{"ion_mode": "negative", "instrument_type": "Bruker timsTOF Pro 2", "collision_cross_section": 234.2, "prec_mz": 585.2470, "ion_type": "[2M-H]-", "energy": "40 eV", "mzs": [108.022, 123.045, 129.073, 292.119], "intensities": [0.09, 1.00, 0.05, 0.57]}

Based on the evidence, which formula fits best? C15H19NO5. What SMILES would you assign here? COc1cccc(OCC(=O)N2CCCC2(C)C(=O)O)c1.
